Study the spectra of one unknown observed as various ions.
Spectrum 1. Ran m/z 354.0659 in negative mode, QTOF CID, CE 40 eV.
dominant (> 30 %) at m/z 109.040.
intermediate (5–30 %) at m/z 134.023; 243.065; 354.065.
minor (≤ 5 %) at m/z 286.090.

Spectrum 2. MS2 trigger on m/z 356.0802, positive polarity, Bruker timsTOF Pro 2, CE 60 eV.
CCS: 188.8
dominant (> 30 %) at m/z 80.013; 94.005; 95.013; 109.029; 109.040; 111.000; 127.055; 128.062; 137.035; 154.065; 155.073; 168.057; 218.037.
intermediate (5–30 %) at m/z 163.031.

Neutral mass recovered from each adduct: 355.0732 from 354.0659 as [M-H]-, 355.0729 from 356.0802 as [M+H]+.
Q: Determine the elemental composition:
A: C18H14ClN3O3
Q: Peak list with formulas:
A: from the [M-H]- precursor, 243.065 C12H9N3O3-, 109.040 C5H5N2O-
Q: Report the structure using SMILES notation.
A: Cn1nc(C(=O)Nc2ccc(Oc3ccccc3Cl)cc2)ccc1=O
